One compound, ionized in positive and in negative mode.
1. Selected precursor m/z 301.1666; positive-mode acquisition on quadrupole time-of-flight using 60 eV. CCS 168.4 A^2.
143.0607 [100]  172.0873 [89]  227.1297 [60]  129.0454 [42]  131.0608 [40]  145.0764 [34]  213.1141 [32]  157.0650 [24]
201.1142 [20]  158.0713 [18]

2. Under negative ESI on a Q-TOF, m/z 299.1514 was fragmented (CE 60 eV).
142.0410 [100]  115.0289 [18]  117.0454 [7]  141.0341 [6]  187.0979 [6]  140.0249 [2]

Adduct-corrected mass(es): 300.1593 from 301.1666 as [M+H]+, 300.1587 from 299.1514 as [M-H]-.
Formula	C16H20N4O2
Fragments	from the [M+H]+ precursor, 227.1297 C13H15N4+; 172.0873 C10H10N3+; 143.0607 C9H7N2+; 131.0608 C8H7N2+; 129.0454 C8H5N2+
Smiles	c1(N2CCCC(C(=O)O)C2)nc(N(C)C)c2ccccc2n1
